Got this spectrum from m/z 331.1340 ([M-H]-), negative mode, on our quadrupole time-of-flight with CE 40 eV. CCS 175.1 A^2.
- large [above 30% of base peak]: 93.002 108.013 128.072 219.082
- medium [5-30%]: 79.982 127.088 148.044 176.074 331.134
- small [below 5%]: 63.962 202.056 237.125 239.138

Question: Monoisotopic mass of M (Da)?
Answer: 332.1406
Question: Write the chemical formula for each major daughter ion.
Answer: 219.082 C8H15N2O3S-; 176.074 C7H14NO2S-; 148.044 C5H10NO2S-; 128.072 C6H10NO2-; 127.088 C6H11N2O-; 108.013 C2H6NO2S-; 93.002 C2H5O2S-; 79.982 H2NO2S-
Question: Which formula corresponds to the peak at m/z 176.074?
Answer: C7H14NO2S-
Question: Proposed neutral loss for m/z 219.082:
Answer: C6H8O2
Question: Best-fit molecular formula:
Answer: C14H24N2O5S
Question: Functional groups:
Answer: carboxylic acid, amide, sulfonamide, piperidine
Question: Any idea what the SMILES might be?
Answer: CCS(=O)(=O)N1CCC(C(=O)NC2CCCC2C(=O)O)CC1
Question: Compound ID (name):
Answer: rac-(1R,2S)-2-[1-(ethanesulfonyl)piperidine-4-amido]cyclopentane-1-carboxylic acid
